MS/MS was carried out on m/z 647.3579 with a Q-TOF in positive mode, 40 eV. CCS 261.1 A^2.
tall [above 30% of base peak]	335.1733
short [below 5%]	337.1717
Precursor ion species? [2M+Na]+. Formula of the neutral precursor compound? C19H24N2O2. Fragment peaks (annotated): 335.1733 C19H24N2NaO2+. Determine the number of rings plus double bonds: 9.
